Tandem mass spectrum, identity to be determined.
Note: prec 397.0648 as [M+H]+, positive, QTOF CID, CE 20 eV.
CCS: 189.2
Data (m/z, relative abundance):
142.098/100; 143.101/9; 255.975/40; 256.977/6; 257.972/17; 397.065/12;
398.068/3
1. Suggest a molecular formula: C15H14ClFN6O2S
2. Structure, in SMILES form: O=C(Nc1nnc(-c2ccc(Cl)cc2F)s1)N1CCN2C(=O)NCC2C1
